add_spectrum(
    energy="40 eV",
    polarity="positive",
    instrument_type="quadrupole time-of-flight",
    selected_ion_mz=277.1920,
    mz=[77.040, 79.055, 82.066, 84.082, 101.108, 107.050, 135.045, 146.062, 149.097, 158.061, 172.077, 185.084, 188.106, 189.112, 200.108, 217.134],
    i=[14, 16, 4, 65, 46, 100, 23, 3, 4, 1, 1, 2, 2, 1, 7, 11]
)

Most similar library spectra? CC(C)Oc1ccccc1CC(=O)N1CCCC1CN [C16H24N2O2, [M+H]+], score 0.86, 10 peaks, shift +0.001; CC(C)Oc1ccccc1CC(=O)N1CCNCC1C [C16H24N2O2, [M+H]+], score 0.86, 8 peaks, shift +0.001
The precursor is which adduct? [M+H]+
Chemical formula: C16H24N2O2
Precursor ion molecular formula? C16H25N2O2+
Identify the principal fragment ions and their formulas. 107.050 C7H7O+, 101.108 C5H13N2+, 84.082 C5H10N+
Which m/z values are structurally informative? 77.040 = phenyl
What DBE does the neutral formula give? 6
2D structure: O=C(Cc1ccccc1OC(C)C)N1CCC(CN)C1
